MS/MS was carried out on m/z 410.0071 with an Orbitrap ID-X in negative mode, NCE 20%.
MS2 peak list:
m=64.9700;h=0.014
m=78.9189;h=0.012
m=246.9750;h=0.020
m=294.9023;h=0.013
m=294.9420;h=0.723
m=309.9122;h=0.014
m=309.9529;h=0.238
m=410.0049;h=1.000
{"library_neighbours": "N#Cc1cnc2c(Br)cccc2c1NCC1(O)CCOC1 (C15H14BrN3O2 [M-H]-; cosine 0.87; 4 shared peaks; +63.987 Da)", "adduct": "[M-H]-", "formula": "C17H18BrNO4S", "fragments": "309.9529 C12H9BrNO2S-, 294.9420 C12H8BrO2S-", "groups": "carboxylic acid; sulfonamide; benzene ring; aryl bromide", "smiles": "CC(C)C(NS(=O)(=O)c1ccc(-c2ccc(Br)cc2)cc1)C(=O)O"}
